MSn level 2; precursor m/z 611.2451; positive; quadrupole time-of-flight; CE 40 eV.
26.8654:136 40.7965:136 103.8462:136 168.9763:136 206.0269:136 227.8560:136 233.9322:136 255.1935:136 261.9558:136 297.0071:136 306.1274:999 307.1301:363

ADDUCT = [2M+H]+
FORMULA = C15H19N3O2S
GROUPS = sulfonamide, benzene ring, imidazole
NAME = 2-[(1-ethyl-1H-imidazol-4-yl)sulfonyl]-1-methyl-1,2,3,4-tetrahydroisoquinoline
SMILES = CCn1cnc(S(=O)(=O)N2CCc3ccccc3C2C)c1
